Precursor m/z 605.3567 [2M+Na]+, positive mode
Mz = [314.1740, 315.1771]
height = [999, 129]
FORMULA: C17H25NO3
INSTRUMENT: Bruker timsTOF Pro 2
COLLISION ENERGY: stepped 20/40/60 eV
CCS: 254.2
